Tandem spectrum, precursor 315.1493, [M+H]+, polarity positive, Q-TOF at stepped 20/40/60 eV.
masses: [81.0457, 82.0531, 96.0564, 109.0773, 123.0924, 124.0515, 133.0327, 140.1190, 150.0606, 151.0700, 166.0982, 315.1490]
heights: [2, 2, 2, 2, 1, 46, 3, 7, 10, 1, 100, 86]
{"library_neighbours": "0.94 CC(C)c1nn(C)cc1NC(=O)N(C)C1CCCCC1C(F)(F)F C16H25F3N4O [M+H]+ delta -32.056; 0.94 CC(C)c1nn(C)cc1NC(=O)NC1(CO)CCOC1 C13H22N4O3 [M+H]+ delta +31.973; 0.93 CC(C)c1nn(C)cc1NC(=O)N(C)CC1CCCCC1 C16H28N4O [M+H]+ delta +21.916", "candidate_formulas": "C8H17F3N8O2 (-2.0 ppm), C13H22N4O3S (+2.4 ppm), C9H21F2N6O2P (-3.6 ppm), C12H24ClFN2O4 (+3.7 ppm), C14H23N2O4P (+7.9 ppm); 39 CHNOPSFCl formulas within 10 ppm", "formula": "C13H22N4O3S", "fragments": "166.0982 C8H12N3O+, 140.1190 C7H14N3+, 124.0515 C5H6N3O+", "rdbe": "5", "smiles": "CC(C)c1nn(C)cc1NC(=O)NC1(C)CCS(=O)(=O)C1"}
